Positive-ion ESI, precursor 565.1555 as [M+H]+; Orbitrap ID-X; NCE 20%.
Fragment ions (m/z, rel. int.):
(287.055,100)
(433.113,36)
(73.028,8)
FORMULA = C26H28O14
FRAGMENTS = 433.113 C21H21O10+, 287.055 C15H11O6+, 73.028 C3H5O2+
CLASS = Flavonoids / Flavonoid glycosides
NP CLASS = Shikimates and Phenylpropanoids; Flavonoids; Flavonols
NAME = Kaenpferol 3-xyloside 7-rhamnoside
SMILES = CC1OC(Oc2cc(O)c3c(=O)c(OC4OCC(O)C(O)C4O)c(-c4ccc(O)cc4)oc3c2)C(O)C(O)C1O
